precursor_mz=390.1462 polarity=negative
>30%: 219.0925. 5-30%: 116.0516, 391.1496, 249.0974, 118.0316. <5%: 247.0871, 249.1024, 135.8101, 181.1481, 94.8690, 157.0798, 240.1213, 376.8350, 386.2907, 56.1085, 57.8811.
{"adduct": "[M-H]-", "formula": "C22H21N3O4", "precursor_ion": "C22H20N3O4-", "fragments": "219.0925 C15H11N2-", "smiles": "COc1cccc(-c2nn(-c3ccccc3)cc2C(=O)N2CCC(C(=O)O)C2)c1", "instrument": "Bruker timsTOF Pro 2", "collision_energy": "40 eV", "ccs": "208.9"}
